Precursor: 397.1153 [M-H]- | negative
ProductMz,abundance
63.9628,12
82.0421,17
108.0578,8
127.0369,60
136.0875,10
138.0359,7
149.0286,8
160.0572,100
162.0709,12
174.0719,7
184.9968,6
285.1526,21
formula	C17H20F2N4O3S
fragments	136.0875 C7H10N3-; 127.0369 C7H5F2-; 63.9628 O2S-
smiles	CCn1nccc1N1CCCC(NS(=O)(=O)Cc2c(F)cccc2F)C1=O
name	1-(2,6-difluorophenyl)-N-[1-(1-ethyl-1H-pyrazol-5-yl)-2-oxopiperidin-3-yl]methanesulfonamide
instrument	Bruker timsTOF Pro 2
collision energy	40 eV
ccs	186.6
